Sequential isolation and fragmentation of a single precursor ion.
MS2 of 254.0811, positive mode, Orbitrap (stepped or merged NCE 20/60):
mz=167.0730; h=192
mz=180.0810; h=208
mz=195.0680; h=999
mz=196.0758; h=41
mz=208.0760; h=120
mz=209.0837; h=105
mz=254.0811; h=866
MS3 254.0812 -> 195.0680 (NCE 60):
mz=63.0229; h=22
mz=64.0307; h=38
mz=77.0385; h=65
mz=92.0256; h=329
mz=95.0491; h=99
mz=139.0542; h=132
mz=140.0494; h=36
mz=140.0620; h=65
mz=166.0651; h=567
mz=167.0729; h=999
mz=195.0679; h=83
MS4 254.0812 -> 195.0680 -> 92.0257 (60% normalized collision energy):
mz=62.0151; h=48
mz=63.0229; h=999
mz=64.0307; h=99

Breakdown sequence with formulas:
C15H12NO3+ -(C2H3O2)-> C13H9NO+
Adduct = [M+H]+
Formula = C15H11NO3
Class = Organoheterocyclic compounds > Quinolines and derivatives > Benzoquinolines
Smiles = O=C(O)Cn1c2ccccc2c(=O)c2ccccc21
Name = Cridanimod
